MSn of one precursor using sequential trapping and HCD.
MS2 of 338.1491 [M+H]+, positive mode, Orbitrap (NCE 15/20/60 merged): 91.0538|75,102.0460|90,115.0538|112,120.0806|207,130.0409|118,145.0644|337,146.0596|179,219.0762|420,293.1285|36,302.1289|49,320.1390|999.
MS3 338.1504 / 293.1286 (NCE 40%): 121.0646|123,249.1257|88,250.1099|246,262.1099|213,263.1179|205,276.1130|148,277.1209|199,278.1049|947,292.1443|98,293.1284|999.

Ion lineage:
C19H20N3O3+, minus CH3NO gives C18H17N2O2+
Q: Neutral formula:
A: C19H19N3O3
Q: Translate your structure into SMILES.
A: COc1cccc(-c2cc(C(=O)Nc3cc(CO)ccc3C)[nH]n2)c1
